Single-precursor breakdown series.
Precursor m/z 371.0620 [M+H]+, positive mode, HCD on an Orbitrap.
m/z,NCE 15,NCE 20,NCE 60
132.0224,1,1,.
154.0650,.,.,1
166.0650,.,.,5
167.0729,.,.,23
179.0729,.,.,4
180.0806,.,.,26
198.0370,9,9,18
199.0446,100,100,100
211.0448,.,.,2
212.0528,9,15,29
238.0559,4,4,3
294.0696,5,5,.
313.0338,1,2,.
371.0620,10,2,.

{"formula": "C17H14N4O2S2", "smiles": "NC(=O)CSc1nnc(CN2c3ccccc3Sc3ccccc32)o1"}
